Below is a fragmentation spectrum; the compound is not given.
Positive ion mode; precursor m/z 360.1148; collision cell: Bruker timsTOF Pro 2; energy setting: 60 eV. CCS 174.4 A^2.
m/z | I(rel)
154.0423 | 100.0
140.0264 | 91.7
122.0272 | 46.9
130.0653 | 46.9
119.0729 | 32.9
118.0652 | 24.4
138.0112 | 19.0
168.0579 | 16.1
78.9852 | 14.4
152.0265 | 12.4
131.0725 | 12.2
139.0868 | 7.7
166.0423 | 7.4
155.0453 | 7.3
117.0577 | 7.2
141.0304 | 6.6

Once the [M+H]+ adduct is accounted for, M = 360.1148 - 1.0073 = 359.1075 Da.
Of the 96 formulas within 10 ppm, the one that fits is C15H22ClN3O3S (+1.3 ppm, RDBE 6).
The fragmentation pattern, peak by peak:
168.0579 C9H11ClN+, loss of C6H12N2O3S
154.0423 C8H9ClN+, loss of C7H14N2O3S
140.0264 C7H7ClN+, loss of C8H16N2O3S
138.0112 C7H5ClN+, loss of C8H18N2O3S
130.0653 C9H8N+, loss of C6H15ClN2O3S
122.0272 C3H8NO2S+, loss of C12H15ClN2O
119.0729 C8H9N+, loss of C7H14ClN2O3S
118.0652 C8H8N+, loss of C7H15ClN2O3S
78.9852 CH3O2S+, loss of C14H20ClN3O
Product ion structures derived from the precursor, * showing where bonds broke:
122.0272 *C(C)NS(C)(=O)=O
78.9852 *S(C)(=O)=O
The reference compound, CC(NS(C)(=O)=O)C(=O)N1CCCN(c2ccccc2Cl)CC1, has the formula C15H22ClN3O3S.
